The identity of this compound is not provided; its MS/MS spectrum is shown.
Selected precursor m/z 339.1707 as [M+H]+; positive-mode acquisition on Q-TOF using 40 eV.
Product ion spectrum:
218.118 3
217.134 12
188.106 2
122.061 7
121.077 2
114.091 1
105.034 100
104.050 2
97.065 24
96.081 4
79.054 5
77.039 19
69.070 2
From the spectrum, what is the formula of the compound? C20H22N2O3. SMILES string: N(C(=O)c1ccccc1)C1(CNC(=O)c2ccccc2)CCOCC1.
